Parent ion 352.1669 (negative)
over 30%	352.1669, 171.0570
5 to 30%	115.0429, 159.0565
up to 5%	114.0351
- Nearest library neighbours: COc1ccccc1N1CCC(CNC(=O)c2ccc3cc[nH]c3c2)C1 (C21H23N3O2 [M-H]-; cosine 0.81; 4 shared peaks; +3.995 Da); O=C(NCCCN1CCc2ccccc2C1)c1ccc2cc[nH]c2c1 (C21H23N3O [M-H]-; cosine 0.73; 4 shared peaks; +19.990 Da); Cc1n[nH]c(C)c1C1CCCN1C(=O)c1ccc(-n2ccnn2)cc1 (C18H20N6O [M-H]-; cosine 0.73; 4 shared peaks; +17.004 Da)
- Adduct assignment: [M-H]-
- what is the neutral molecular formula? C20H23N3O3
- Report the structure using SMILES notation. Cc1ccc(C(CNC(=O)c2ccc3cc[nH]c3c2)N2CCOCC2)o1
- MS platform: Bruker timsTOF Pro 2
- CE: 20/40/60 eV combined
- Collision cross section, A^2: 194.1
